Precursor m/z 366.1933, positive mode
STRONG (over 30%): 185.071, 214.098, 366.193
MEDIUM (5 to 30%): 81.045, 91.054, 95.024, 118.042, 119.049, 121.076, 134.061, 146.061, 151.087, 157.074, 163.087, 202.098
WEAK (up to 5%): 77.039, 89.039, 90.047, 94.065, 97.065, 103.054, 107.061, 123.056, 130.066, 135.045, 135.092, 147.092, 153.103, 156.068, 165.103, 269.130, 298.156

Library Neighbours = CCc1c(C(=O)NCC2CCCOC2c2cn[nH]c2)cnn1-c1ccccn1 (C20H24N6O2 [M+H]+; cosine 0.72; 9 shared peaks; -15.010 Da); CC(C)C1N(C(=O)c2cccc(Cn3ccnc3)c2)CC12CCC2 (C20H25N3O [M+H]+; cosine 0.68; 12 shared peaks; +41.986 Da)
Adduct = [M+H]+
Formula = C20H23N5O2
Fragments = 214.098 C12H12N3O+, 202.098 C11H12N3O+, 185.071 C11H9N2O+
Diagnostic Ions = 91.054 = benzyl/tropylium
Smiles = O=C(NCC1CCCOC1c1cn[nH]c1)c1cccc(Cn2ccnc2)c1
Name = rac-3-[(1H-imidazol-1-yl)methyl]-N-{[(2R,3S)-2-(1H-pyrazol-4-yl)oxan-3-yl]methyl}benzamide
Instrument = Bruker timsTOF Pro 2
Collision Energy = 20/40/60 eV combined
Ccs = 185.3
